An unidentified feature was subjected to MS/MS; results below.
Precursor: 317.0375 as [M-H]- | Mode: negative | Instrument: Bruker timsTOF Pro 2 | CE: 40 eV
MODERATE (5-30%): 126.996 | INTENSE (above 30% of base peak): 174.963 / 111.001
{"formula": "C12H15ClN2O4S", "smiles": "O=C(NC1CC1)C(CO)NS(=O)(=O)c1ccc(Cl)cc1"}
